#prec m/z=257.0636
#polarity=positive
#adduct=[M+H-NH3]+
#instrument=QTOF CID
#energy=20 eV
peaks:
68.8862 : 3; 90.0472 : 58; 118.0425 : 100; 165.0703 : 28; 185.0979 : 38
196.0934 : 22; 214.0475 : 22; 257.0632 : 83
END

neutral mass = 273.0823
formula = C15H15NO2S
smiles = COc1ccc(SCc2cccc(C(N)=O)c2)cc1
name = 3-{[(4-methoxyphenyl)sulfanyl]methyl}benzamide
